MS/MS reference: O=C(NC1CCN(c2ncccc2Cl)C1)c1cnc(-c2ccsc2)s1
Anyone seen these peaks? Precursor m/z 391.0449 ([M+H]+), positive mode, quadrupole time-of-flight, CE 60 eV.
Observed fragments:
strong (>30%): 165.979 [C7H4NS2+]
medium (5-30%): 141.022 122.007 111.996 193.974 [C8H4NOS2+]
weak (<5%): 138.968
Ion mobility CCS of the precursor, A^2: 191.9
